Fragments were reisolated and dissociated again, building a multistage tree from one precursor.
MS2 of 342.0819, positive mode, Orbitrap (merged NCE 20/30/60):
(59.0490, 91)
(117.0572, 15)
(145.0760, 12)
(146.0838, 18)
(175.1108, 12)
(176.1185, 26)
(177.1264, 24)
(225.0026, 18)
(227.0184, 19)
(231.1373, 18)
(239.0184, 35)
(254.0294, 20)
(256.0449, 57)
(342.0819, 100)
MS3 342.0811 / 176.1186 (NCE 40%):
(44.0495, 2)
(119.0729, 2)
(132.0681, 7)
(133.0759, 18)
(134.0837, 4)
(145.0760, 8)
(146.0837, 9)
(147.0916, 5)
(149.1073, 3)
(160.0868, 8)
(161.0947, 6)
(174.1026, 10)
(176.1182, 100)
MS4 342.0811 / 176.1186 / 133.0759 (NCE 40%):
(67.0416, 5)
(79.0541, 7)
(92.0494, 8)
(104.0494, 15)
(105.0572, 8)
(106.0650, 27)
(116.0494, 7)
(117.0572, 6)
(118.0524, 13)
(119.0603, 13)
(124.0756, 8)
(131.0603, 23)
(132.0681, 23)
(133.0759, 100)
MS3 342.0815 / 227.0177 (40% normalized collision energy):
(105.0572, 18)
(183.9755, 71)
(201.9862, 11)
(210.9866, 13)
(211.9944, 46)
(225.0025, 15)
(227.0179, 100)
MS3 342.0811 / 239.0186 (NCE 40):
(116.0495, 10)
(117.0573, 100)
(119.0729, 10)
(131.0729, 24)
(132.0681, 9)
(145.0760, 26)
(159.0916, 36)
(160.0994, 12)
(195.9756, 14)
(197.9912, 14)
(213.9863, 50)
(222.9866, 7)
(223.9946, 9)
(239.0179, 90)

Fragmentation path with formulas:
C14H21BrN3O2+, minus C4H7BrO2 gives C10H14N3+, minus C2H5N gives C8H9N2+
C14H21BrN3O2+, minus C5H9NO2 gives C9H12BrN2+
C14H21BrN3O2+, minus C4H9NO2 gives C10H12BrN2+
Which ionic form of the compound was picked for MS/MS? [M+H]+
Which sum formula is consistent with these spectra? C14H20BrN3O2
Compound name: 1-[5-bromo-8-(dimethylamino)-1,2,3,4-tetrahydro-2,7-naphthyridin-2-yl]-2-methoxypropan-1-one
What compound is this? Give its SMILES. COC(C)C(=O)N1CCc2c(Br)cnc(N(C)C)c2C1
